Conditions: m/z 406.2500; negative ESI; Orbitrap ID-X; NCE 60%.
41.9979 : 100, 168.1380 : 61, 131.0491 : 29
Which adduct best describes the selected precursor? [M-H]-. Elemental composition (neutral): C25H33N3O2. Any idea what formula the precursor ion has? C25H32N3O2-. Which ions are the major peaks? 41.9979 CNO-. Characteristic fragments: 41.9979 = cyanate. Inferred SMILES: CC(C)C1CCC(C(=O)NC(Cc2ccccc2)C(=O)NCc2cccnc2)CC1.
